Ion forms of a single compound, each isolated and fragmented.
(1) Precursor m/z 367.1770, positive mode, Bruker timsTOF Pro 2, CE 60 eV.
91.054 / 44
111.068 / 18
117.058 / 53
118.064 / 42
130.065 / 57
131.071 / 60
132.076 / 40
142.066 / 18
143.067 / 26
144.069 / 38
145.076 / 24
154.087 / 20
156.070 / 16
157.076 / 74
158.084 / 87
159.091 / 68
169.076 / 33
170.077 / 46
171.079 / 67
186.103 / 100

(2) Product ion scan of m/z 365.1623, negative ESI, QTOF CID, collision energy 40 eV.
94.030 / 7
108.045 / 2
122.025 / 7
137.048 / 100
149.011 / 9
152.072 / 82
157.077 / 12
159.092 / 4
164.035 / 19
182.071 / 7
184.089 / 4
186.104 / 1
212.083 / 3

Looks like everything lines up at 366.1697 from 367.1770 as [M+H]+; 366.1696 from 365.1623 as [M-H]- neutral.
formula	C20H22N4O3
fragments	from the [M-H]- precursor, 182.071 C11H8N3-; 164.035 C8H6NO3-; 159.092 C10H11N2-; 157.077 C10H9N2-; 152.072 C8H10NO2-
name	N-(3,5-dimethoxyphenyl)-2-{[2-methyl-5-(1H-pyrazol-1-yl)phenyl]amino}acetamide
smiles	COc1cc(NC(=O)CNc2cc(-n3cccn3)ccc2C)cc(OC)c1
